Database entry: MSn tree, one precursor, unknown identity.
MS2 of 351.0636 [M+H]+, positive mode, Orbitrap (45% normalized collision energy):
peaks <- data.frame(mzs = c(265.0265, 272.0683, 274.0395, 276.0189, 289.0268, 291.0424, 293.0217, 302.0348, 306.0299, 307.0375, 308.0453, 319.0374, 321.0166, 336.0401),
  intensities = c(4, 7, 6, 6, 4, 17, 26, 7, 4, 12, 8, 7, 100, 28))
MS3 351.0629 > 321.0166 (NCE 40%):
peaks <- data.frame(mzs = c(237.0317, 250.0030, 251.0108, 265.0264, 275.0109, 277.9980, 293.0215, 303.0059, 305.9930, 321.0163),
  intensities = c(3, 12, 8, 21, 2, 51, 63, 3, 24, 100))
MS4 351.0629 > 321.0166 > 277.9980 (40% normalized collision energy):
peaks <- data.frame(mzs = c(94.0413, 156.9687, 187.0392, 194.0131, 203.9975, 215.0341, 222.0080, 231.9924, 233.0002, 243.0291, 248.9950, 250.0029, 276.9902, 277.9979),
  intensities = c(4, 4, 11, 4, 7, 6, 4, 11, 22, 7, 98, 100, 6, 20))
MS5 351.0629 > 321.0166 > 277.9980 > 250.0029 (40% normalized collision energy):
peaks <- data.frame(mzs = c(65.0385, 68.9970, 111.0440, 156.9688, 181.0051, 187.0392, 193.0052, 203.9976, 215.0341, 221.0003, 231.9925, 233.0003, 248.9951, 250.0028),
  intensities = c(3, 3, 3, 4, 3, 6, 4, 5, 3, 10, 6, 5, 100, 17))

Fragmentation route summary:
C17H16ClO6+ -(C2H6)-> C15H10ClO6+ -(C2H3O)-> C13H7ClO5+ -(CO)-> C12H7ClO4+
formula: C17H15ClO6
class: Organoheterocyclic compounds > Benzofurans
np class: Polyketides > Aromatic polyketides
name: Dehydrogriseofulvin
smiles: O1c2c(Cl)c(OC)cc(OC)c2C(=O)C12C(C)=CC(=O)C=C2OC
reported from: Penicillium concentricum
